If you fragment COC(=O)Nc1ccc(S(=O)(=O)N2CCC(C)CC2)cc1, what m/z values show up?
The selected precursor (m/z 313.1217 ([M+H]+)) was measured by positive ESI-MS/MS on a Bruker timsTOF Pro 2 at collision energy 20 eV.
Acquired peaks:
# abundant, over 30%
313.1220 214.0176
# less abundant, 5 to 30%
216.0143 178.0618 166.0507 150.0556 100.1122 98.0967
Ion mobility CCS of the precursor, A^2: 171.7
